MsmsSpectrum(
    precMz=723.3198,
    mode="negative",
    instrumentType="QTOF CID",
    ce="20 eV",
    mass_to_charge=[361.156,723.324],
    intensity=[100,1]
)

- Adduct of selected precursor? [2M-H]-
- If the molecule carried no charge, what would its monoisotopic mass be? 362.1630
- Suggest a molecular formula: C22H22N2O3
